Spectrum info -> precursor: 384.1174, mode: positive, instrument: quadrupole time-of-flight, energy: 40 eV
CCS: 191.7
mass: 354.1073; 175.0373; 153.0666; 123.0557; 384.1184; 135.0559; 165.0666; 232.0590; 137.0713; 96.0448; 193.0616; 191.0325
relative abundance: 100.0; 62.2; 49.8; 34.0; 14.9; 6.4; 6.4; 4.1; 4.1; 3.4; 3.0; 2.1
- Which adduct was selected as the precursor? [M+H]+
- Deduce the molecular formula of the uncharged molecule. C17H16F3N3O4
- Assigned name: 2-{4-oxo-3H,4H,5H,7H,8H-pyrano[4,3-d]pyrimidin-3-yl}-N-{[4-(trifluoromethoxy)phenyl]methyl}acetamide
- Structural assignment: c1cc(OC(F)(F)F)ccc1CNC(=O)Cn1cnc2c(c1=O)COCC2
